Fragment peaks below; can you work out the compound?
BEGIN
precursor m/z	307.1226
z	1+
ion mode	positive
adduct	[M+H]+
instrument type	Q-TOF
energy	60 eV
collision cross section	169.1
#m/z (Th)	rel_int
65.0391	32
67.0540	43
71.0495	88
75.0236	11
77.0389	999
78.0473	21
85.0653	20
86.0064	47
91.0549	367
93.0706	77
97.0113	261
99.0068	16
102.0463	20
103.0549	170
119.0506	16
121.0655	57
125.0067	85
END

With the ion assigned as [M+H]+, the free molecule has mass 307.1226 - 1.0073 = 306.1153.
Mass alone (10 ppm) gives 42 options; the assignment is C14H18N4O2S, error +0.9 ppm, RDBE 8.
Observed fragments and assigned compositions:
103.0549 C8H7+, loss of C6H12N4O2S
93.0706 C7H9+, loss of C7H10N4O2S
91.0549 C7H7+, loss of C7H12N4O2S
77.0389 C6H5+, loss of C8H14N4O2S; phenyl
71.0495 C4H7O+, loss of C10H12N4OS
Annotated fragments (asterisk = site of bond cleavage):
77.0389 *c1ccccc1
71.0495 *C1CCCO1
We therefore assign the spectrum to c1ccc(OCCSc2nnnn2CC2CCCO2)cc1, a compound of formula C14H18N4O2S.
